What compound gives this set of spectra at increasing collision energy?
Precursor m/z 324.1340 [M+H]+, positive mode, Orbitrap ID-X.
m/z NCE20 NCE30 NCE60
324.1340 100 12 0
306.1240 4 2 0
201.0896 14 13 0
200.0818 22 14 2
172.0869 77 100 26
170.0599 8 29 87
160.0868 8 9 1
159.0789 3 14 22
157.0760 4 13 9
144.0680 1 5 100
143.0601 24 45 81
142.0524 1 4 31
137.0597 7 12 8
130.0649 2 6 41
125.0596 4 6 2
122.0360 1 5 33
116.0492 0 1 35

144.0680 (C9H8N2+) becomes the base peak at high energy, while 324.1340 (C18H18N3O3+) holds that role at low energy.
fragments	201.0896 C11H11N3O+, 200.0818 C11H10N3O+, 172.0869 C10H10N3+, 159.0789 C9H9N3+, 144.0680 C9H8N2+, 143.0601 C9H7N2+, 142.0524 C9H6N2+, 137.0597 C8H9O2+
formula	C18H17N3O3
smiles	N(=Cc1c[nH]c2ccccc12)NC(=O)COc1ccccc1OC
